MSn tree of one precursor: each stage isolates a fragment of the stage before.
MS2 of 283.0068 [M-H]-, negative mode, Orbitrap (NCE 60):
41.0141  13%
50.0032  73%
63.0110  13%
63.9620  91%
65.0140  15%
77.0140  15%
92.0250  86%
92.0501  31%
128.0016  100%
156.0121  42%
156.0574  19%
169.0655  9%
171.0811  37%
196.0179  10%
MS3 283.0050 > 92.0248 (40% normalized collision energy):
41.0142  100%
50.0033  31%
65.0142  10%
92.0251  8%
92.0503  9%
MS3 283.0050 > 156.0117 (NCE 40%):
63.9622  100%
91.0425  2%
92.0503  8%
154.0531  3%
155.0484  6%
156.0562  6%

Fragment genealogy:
C10H8ClN4O2S- -(C6H6ClNO2S)-> C4H2N3-
C10H8ClN4O2S- -(C4H2ClN3)-> C6H6NO2S-
1. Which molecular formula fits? C10H9ClN4O2S
2. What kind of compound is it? Benzenesulfonamides
3. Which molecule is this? Sulfachloropyridazine
4. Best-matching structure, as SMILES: Nc1ccc(S(=O)(=O)Nc2ccc(Cl)nn2)cc1
